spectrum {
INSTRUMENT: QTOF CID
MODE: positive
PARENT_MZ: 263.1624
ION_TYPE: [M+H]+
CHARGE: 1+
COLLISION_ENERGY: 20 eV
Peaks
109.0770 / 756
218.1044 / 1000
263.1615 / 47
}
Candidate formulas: C12H18N6O (+3.5 ppm), C12H26N2S2 (+5.3 ppm), C17H20F2 (+6.9 ppm), C7H18F4N6 (+8.5 ppm); 12 CHNOPSFCl formulas within 10 ppm. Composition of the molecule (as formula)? C12H18N6O. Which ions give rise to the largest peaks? 218.1044 C10H12N5O+, 109.0770 C6H9N2+. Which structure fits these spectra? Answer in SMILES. c1(C)cc(CNc2[nH]ncc2C(=O)N(C)C)nn1C.
